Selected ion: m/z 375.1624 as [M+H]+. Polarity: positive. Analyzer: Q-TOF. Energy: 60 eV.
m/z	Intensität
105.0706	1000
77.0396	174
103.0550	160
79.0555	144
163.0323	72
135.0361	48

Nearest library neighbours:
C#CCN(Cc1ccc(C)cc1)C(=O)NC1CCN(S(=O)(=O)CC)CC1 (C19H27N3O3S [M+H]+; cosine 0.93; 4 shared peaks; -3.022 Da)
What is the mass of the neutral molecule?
374.1543
Top-ranked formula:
C22H19FN4O
What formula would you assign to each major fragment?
135.0361 C7H4FN2+
Proposed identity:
6-fluoro-N-[(2-methylphenyl)methyl]-N-[(pyridin-3-yl)methyl]-1H-1,3-benzodiazole-4-carboxamide
What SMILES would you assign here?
Cc1ccccc1CN(Cc1cccnc1)C(=O)c1cc(F)cc2[nH]cnc12
